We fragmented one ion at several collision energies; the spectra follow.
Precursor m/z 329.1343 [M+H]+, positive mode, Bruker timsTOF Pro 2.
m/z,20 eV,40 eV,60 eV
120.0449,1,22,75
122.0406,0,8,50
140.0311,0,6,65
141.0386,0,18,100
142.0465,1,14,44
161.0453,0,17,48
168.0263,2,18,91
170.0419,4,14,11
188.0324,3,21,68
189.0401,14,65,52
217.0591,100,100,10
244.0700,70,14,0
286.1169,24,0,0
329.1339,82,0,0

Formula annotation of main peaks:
217.0591 C9H8F3N2O+, 188.0324 C8H5F3NO+, 170.0419 C8H6F2NO+, 168.0263 C8H4F2NO+, 120.0449 C7H6NO+
Neutral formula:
C13H15F3N6O
Structure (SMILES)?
CCCn1nnnc1Cn1nc(C2CC2)cc(C(F)(F)F)c1=O
